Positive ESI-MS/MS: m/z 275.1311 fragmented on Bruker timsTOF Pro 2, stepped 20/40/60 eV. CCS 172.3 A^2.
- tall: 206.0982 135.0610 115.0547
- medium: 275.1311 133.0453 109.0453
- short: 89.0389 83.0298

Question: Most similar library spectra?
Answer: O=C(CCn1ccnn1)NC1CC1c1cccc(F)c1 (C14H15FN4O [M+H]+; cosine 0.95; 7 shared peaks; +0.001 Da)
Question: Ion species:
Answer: [M+H]+
Question: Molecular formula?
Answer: C14H15FN4O
Question: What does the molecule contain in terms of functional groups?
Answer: amide, benzene ring, aryl fluoride
Question: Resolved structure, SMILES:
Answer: O=C(CCn1ccnn1)NC1CC1c1ccc(F)cc1
